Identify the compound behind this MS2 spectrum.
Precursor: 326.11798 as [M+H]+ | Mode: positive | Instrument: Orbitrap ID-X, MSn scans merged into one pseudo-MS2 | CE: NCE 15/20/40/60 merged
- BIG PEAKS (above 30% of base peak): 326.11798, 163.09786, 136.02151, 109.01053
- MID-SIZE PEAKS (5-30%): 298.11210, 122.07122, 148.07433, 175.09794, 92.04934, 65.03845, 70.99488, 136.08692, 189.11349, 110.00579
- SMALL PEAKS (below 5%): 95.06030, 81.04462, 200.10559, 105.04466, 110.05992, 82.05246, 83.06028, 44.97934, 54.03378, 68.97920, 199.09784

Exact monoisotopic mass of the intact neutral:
325.1110
Determine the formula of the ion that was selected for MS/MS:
C15H16N7S+
Peak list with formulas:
175.09794 C9H11N4+; 163.09786 C8H11N4+; 148.07433 C7H8N4+
What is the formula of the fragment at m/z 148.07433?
C7H8N4+
Mass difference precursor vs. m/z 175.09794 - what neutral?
C6H5N3S
Elemental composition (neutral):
C15H15N7S
In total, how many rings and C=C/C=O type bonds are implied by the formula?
12
Annotated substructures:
thiophene; pyrazole; pyrimidine
Structure, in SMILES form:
Cc1cc(NCc2cn(-c3cccs3)nn2)n2nc(C)cc2n1
